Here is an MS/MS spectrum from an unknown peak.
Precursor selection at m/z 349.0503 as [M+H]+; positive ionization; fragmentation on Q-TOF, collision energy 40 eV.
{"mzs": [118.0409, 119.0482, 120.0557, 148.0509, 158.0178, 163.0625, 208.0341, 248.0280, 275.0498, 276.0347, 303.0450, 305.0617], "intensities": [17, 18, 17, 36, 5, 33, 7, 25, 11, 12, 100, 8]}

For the [M+H]+ case the neutral comes to 349.0503 - 1.0073 = 348.0430 Da.
Accurate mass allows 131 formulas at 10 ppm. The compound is C15H10ClFN4O3 (+1.4 ppm, 12 rings plus double bonds).
Peak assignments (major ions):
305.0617 C14H11ClFN4O+, loss of carbon dioxide (CO2)
303.0450 C14H9ClFN4O+, loss of formic acid (or H2O + CO) (CH2O2)
275.0498 C13H9ClFN4+, loss of C2H2O3
148.0509 C7H6N3O+, loss of C8H5ClFNO2
120.0557 C6H6N3+, loss of C9H5ClFNO3
Taken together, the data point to n1cn2cc(C(=O)NC(C(=O)O)c3ccc(Cl)c(F)c3)ccc2n1 (C15H10ClFN4O3).
